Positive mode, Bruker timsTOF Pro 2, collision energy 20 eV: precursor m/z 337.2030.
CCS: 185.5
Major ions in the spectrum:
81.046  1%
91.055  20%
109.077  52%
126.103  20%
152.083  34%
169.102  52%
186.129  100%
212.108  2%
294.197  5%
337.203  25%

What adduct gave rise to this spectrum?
[M+H]+
State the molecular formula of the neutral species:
C20H24N4O
Functional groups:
urea; benzene ring; pyrrolidine; pyrazole
Predicted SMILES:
CCn1ccc(CNC(=O)N2C3C=C(c4ccccc4)CC2CC3)n1
